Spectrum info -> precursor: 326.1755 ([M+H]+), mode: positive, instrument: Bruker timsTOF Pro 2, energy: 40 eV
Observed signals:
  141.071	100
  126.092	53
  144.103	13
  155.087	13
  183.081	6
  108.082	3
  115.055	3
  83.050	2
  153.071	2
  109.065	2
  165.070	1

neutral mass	325.1678
precursor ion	C20H24NO3+
fragments	183.081 C13H11O+; 155.087 C12H11+; 144.103 C7H14NO2+; 141.071 C11H9+; 126.092 C7H12NO+
formula	C20H23NO3
rdbe	10
groups	carboxylic acid, amide, benzene ring, piperidine
smiles	O=C(O)CC1CCCN(C(=O)CCc2cccc3ccccc23)C1
